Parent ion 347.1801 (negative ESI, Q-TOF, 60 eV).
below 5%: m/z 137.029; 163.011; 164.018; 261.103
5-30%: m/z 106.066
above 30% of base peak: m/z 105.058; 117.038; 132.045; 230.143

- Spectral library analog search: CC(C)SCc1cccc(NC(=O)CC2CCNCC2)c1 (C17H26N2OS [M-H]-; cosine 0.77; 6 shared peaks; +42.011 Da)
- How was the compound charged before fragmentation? [M-H]-
- Assigned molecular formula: C19H28N2O2S
- Exercise: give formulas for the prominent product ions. 230.143 C14H18N2O-; 132.045 C8H6NO-; 117.038 C5H9OS-; 106.066 C7H8N-; 105.058 C7H7N-
- Note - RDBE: 7
- Annotated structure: N1CCC(CC(=O)Nc2cccc(CSC3CCOCC3)c2)CC1
- Exam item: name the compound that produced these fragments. N-{3-[(oxan-4-ylsulfanyl)methyl]phenyl}-2-(piperidin-4-yl)acetamide
